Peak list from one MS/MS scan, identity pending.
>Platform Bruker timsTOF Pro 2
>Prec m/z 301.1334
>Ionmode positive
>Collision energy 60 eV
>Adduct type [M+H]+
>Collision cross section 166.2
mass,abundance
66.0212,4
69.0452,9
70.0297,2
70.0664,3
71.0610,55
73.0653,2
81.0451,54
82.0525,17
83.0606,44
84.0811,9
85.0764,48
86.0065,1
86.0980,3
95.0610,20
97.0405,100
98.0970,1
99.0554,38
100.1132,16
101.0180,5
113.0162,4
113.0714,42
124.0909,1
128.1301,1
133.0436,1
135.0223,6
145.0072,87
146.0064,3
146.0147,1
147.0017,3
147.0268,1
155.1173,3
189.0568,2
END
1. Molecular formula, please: C12H20N4O3S
2. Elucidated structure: CC(C)CN1CCN(S(=O)(=O)c2ccnn2C)CC1=O
